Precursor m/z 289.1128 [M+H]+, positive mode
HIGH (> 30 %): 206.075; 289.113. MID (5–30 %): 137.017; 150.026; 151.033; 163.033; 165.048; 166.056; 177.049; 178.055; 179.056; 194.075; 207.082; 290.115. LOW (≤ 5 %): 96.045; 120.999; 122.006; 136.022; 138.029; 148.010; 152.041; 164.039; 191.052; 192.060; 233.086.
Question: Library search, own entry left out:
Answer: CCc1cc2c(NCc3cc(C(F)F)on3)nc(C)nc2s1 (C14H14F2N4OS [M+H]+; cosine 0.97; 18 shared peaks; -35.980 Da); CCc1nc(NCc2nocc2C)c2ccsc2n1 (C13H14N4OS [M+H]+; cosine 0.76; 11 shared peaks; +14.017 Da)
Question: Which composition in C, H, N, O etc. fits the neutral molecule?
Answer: C14H16N4OS
Question: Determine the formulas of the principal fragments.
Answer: 206.075 C10H12N3S+; 163.033 C8H7N2S+; 150.026 C7H6N2S+
Question: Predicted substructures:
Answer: thiophene, pyrimidine
Question: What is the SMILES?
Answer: CCc1cc2c(NCc3nocc3C)nc(C)nc2s1
Question: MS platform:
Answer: Bruker timsTOF Pro 2
Question: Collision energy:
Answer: 20/40/60 eV combined
Question: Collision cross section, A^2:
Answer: 170.4
